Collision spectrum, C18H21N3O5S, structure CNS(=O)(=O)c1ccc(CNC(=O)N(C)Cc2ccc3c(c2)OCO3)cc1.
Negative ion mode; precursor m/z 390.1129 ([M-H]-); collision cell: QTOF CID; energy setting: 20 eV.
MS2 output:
120.045 [4] C7H6NO-
121.030 [7] C7H5O2-
163.088 [5] C9H11N2O-
168.013 [22] C7H6NO2S-
177.067 [21] C9H9N2O2-
196.007 [9] C8H6NO3S-
225.034 [30] C9H9N2O3S-
227.049 [2] C9H11N2O3S-
254.060 [6] C10H12N3O3S-
283.109 [8] C16H15N2O3-
285.124 [5] C16H17N2O3-
316.065 [17] C16H14NO4S-
333.092 [25] C16H17N2O4S-
347.071 [12] C16H15N2O5S-
390.114 [100] C18H20N3O5S-
CCS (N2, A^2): 186.0
